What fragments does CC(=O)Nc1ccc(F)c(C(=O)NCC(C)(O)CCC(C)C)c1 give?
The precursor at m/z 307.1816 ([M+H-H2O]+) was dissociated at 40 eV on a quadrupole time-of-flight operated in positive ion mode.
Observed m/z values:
83.030(0.03);
110.040(0.30) = C6H5FN+;
111.024(0.16);
124.057(0.02) = C7H7FN+;
138.034(0.10);
139.019(0.03);
152.051(0.16) = C8H7FNO+;
180.046(1.00) = C9H7FNO2+
